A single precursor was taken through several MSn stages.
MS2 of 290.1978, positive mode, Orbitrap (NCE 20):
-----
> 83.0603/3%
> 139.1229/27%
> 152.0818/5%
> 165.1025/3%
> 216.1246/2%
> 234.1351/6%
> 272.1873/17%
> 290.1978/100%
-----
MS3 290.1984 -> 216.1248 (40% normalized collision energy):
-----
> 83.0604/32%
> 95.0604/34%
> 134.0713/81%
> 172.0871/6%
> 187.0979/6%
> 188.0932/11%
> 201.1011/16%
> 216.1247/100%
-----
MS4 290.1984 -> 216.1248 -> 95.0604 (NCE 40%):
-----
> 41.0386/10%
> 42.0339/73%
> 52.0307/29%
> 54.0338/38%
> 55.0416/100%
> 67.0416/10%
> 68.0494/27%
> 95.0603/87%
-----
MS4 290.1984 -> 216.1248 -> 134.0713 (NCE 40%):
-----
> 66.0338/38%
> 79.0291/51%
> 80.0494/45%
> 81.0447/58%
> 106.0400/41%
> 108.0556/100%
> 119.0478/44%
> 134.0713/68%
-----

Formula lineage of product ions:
C15H24N5O+ -(C4H10O)-> C11H14N5+ -(C6H7N3)-> C5H7N2+
C15H24N5O+ -(C4H10O)-> C11H14N5+ -(C4H6N2)-> C7H8N3+
- Ionized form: [M+H]+
- What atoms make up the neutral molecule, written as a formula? C15H23N5O
- Structure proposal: CCc1[nH]nc(NC(=O)c2cc(C(C)(C)C)nn2C)c1C
